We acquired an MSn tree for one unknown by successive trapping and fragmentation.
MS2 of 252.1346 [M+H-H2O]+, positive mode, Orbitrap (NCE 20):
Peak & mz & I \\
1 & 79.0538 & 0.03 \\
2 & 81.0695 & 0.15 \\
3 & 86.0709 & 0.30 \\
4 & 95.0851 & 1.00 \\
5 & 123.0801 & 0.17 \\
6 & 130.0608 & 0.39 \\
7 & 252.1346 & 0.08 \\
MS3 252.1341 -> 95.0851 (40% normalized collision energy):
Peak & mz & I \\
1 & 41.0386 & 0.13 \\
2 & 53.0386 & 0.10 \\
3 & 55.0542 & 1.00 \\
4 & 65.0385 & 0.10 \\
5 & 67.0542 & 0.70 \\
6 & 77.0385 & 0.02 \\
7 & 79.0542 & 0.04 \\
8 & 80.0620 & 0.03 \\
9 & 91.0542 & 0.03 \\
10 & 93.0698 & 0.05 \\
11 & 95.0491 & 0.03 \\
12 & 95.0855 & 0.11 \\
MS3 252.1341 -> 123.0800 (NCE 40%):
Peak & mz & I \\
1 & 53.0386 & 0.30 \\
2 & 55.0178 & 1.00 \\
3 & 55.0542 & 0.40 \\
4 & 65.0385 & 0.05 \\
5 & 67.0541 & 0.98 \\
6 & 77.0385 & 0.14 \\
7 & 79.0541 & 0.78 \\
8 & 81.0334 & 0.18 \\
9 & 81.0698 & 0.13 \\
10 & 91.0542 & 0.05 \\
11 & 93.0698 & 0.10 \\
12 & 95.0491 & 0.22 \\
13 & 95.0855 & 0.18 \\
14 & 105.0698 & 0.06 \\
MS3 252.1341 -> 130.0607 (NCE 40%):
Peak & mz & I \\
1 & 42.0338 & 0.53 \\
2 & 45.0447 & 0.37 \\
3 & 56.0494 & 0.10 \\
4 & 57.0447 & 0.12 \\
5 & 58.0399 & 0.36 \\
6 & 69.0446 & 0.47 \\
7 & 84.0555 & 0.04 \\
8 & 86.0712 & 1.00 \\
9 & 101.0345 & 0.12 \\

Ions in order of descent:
C12H18N3O3+ -(C5H7N3O3)-> C7H11+
C12H18N3O3+ -(C4H7N3O2)-> C8H11O+
C12H18N3O3+ -(C8H10O)-> C4H8N3O2+
1. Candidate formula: C12H19N3O4
2. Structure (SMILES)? O=C(CC1(O)CCCCC1)NCCc1nc(=O)o[nH]1
3. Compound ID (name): 2-(1-hydroxycyclohexyl)-N-[2-(5-oxo-2,5-dihydro-1,2,4-oxadiazol-3-yl)ethyl]acetamide
